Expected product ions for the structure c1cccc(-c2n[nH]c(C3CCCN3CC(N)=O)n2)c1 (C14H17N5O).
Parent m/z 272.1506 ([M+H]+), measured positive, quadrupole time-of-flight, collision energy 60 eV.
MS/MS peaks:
M/Z & Relative % & Annotation \\
70.0672 & 16.3 & C4H8N+ \\
77.0399 & 15.2 & C6H5+ \\
78.0359 & 14.6 & C5H4N+ \\
80.0505 & 6.6 & C5H6N+ \\
82.0664 & 100.0 & C5H8N+ \\
92.0504 & 5.7 & C6H6N+ \\
95.0613 & 7.5 & C5H7N2+ \\
99.0925 & 11.8 & C5H11N2+ \\
104.0505 & 67.2 &  \\
119.0612 & 10.9 &  \\
127.0875 & 16.0 & C6H11N2O+ \\
146.0720 & 20.5 & C8H8N3+ \\
159.0797 & 7.9 &  \\
183.0802 & 6.9 &  \\
196.0878 & 15.0 & C12H10N3+ \\
198.1033 & 32.3 & C12H12N3+ \\
